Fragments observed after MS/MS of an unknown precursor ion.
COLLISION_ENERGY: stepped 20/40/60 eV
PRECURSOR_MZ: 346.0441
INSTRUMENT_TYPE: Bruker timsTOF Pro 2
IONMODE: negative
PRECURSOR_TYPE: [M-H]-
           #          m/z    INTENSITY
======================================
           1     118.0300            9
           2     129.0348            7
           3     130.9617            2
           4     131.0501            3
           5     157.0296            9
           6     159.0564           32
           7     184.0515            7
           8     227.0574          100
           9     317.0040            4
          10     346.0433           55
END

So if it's [M-H]-, the molecule itself is 346.0441 + 1.0073 = 347.0514 Da.
Taking C14H13N5O2S2 from the 112 candidates at 10 ppm (+0.9 ppm error, RDBE 11).
Fragment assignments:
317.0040 C12H7N5O2S2-, loss of C2H5
184.0515 C10H6N3O-, loss of C4H6N2OS2
159.0564 C9H7N2O-, loss of C5H5N3OS2
The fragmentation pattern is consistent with CCSc1nnc(NC(=O)c2cc(-c3ccccc3O)n[nH]2)s1, formula C14H13N5O2S2.
Other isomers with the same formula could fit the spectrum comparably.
